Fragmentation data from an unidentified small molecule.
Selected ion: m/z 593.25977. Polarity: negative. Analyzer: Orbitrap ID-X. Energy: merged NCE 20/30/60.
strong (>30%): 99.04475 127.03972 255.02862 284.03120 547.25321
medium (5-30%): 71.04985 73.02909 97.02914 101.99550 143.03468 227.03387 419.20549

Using [M+HCOO]-, the arithmetic 593.25977 - 44.9982 gives 548.2616 Da for M.
Filtering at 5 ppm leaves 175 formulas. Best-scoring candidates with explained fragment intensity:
C27H42F2O7S -0.7 ppm, 100%
C23H33FN10O5 -0.7 ppm, 100%
C28H35F3N4O4 +1.0 ppm, 100%
C29H40O10 -1.1 ppm, 100%
Result: C29H40O10 (-1.1 ppm, RDBE 10). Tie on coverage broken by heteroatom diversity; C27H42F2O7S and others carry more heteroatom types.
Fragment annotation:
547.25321 C29H39O10-, loss of formic acid from the adduct (CH2O2)
419.20549 C23H31O7-, loss of C7H10O5
143.03468 C6H7O4-, loss of C24H34O8
127.03972 C6H7O3-, loss of C24H34O9
101.99550 C3H2O4-, loss of C27H39O8
99.04475 C5H7O2-, loss of C25H34O10
97.02914 C5H5O2-, loss of C25H36O10
73.02909 C3H5O2-, loss of C27H36O10
71.04985 C4H7O-, loss of C26H34O11
Rough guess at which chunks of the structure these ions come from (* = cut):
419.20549 *OC1CC2CCC3C(CCC4(C)C(O)(C5=CC(=O)OC5)CCC34O)C2(C=O)CC1O*
127.03972 *CC(*)(O)C1=CC(=O)OC1
71.04985 *C(C)CC(*)O
Taken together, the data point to CC1CC(O)C2(O)OC3CC4(C=O)C(CCC5C4CCC4(C)C(O)(C6=CC(=O)OC6)CCC54O)CC3OC2O1 (C29H40O10).
What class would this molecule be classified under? Steroid lactones
